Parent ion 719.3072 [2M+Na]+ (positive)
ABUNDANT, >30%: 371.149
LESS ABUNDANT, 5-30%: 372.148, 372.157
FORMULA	C20H20N4O2
FRAGMENTS	371.149 C20H20N4NaO2+
INSTRUMENT	Bruker timsTOF Pro 2
COLLISION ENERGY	40 eV
CCS	261.9
